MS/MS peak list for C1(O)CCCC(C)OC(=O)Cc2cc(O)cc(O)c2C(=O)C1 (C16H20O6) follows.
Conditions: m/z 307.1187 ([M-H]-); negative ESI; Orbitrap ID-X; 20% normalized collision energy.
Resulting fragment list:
149.025; 2
191.035; 78
263.128; 76 "C15H19O4-"
265.107; 26 "C14H17O5-"
289.107; 33 "C16H17O5-"
307.117; 100 "C16H19O6-"
